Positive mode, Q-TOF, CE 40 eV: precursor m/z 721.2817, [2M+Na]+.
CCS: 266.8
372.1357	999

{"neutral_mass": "349.1460", "formula": "C17H23N3O3S"}
